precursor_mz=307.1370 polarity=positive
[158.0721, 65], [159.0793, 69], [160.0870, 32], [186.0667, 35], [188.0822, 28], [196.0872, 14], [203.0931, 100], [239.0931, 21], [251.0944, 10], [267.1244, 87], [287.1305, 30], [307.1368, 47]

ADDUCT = [M+H]+
FORMULA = C15H16F2N4O
FRAGMENTS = 267.1244 C15H15N4O+, 203.0931 C10H11N4O+, 186.0667 C10H8N3O+
SMILES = c1(-c2cnn(C)c2)cncc(C(=O)NC2CCCC2(F)F)c1
INSTRUMENT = Bruker timsTOF Pro 2
COLLISION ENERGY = 40 eV
CCS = 178.8
